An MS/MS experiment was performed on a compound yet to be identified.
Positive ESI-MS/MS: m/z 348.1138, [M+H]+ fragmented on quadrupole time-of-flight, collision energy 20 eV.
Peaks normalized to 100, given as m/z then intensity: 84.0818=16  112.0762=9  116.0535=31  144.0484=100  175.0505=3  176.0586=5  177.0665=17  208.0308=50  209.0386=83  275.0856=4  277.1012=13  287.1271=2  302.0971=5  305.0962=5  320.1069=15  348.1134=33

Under [M+H]+, neutral M equals 348.1138 - 1.0073 = 347.1065 Da.
Only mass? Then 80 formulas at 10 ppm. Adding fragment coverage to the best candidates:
C10H20F3N5OS2 +1.1 ppm, 93%
C8H23ClN7O2PS +1.5 ppm, 96%
C15H17N5O3S +3.8 ppm, 96%
Equal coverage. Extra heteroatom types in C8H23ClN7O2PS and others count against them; C15H17N5O3S stands (+3.8 ppm, RDBE 10).
Breaking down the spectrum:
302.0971 C15H16N3O2S+, loss of H2N2O
144.0484 C6H10NOS+, loss of C9H8N4O2
116.0535 C5H10NS+, loss of C10H8N4O3
112.0762 C6H10NO+, loss of C9H8N4O2S
84.0818 C5H10N+, loss of C10H8N4O3S
Observed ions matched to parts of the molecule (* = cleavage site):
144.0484 *SC1CCCCNC1=O
112.0762 *C1CCCCNC1=O
Pretty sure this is 3-{[1-(2,3-dihydro-1,4-benzodioxin-6-yl)-1H-1,2,3,4-tetrazol-5-yl]sulfanyl}azepan-2-one, C15H17N5O3S, SMILES O=C1NCCCCC1Sc1nnnn1-c1ccc2c(c1)OCCO2.
The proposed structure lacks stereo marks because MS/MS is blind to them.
